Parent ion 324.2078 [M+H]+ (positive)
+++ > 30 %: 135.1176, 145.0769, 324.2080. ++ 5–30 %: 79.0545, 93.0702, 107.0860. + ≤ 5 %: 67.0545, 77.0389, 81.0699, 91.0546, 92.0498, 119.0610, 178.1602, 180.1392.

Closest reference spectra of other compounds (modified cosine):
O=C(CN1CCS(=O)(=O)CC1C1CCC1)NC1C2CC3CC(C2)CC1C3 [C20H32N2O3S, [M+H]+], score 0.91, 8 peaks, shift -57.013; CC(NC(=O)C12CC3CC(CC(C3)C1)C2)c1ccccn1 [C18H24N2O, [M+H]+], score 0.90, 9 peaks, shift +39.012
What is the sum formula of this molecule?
C20H25N3O
Structure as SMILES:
CC(NC(=O)C12CC3CC(CC(C3)C1)C2)c1nc2ccccc2[nH]1
Which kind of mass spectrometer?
Bruker timsTOF Pro 2
Energy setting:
stepped 20/40/60 eV
Collision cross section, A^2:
184.9
